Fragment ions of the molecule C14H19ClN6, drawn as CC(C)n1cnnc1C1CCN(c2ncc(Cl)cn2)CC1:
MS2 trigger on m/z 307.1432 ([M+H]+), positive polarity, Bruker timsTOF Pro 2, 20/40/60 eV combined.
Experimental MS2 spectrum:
108.056:16[C5H6N3+] 136.088:30[C7H10N3+] 142.017:44[C5H5ClN3+] 194.048:31[C9H9ClN3+] 263.081:17[C11H12ClN6+] 265.096:84[C11H14ClN6+] 307.144:100[C14H20ClN6+]
CCS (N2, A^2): 172.3
